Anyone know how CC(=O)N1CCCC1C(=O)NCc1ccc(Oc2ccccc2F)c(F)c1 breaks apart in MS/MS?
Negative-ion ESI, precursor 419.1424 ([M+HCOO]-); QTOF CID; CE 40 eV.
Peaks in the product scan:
mz_array <- c(331.1268, 205.0459, 95.0292)
intensity_array <- c(100, 11, 5)
ion <- c("C18H17F2N2O2-", NA, "C6H4F-")
Collision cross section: 200.8
